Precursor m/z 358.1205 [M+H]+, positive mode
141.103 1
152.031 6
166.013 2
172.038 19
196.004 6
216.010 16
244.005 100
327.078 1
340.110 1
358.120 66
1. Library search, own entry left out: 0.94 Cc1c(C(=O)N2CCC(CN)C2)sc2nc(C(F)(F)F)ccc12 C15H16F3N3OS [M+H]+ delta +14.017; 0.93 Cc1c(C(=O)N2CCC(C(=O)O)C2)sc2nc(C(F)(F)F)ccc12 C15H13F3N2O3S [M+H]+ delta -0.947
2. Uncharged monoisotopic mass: 357.1123
3. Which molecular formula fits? C16H18F3N3OS
4. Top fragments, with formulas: 244.005 C10H5F3NOS+; 216.010 C9H5F3NS+
5. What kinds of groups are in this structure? amide, secondary amine, pyridine, pyrrolidine, thiophene, trifluoromethyl
6. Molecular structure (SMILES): CNCC1CCN(C(=O)c2sc3nc(C(F)(F)F)ccc3c2C)C1
7. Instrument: Bruker timsTOF Pro 2
8. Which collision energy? 20/40/60 eV combined
9. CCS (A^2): 184.4
